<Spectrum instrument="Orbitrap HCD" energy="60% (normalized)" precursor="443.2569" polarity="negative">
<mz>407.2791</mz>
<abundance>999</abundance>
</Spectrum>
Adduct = [M+Cl]-
Candidate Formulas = C24H40O5 (-0.2 ppm), C22H42F2O2S (+0.3 ppm), C17H40N6O3S (-1.9 ppm), C18H41N4O4P (+2.3 ppm), C25H41FOS (+3.1 ppm); 14 CHNOPSFCl formulas within 5 ppm
Formula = C24H40O5
Fragments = 407.2791 C24H39O5-
Class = Lipids and lipid-like molecules > Steroids and steroid derivatives > Bile acids, alcohols and derivatives
Smiles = CC(CCC(=O)O)C1CCC2C3C(O)CC4CC(O)CCC4(C)C3CC(O)C12C
Name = cholic acid
